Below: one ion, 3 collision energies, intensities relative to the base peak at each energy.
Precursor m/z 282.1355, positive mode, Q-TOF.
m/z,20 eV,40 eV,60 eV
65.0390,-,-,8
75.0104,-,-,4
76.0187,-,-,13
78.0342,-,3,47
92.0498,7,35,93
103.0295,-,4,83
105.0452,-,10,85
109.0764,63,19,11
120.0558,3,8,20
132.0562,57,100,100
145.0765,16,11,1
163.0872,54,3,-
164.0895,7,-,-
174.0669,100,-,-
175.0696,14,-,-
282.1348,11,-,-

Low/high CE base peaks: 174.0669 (C9H8N3O+) / 132.0562 (C7H6N3+).
By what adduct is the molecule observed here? [M+H]+. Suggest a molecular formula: C15H15N5O. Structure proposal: N#Cc1cccnc1NCCC(=O)NCc1ccccn1. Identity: 3-[(3-cyanopyridin-2-yl)amino]-N-[(pyridin-2-yl)methyl]propanamide.
